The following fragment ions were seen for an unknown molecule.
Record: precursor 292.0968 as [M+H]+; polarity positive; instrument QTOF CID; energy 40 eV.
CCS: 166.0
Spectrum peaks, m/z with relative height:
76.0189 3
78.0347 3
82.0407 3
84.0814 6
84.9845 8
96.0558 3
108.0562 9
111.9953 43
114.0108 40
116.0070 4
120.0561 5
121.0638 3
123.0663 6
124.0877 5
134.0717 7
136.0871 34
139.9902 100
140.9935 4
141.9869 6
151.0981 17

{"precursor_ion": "C13H15ClN5O+", "formula": "C13H14ClN5O", "groups": "amide; pyridine; piperidine; aryl chloride", "smiles": "O=C(c1ccncc1Cl)N1CCCCC1c1nc[nH]n1"}
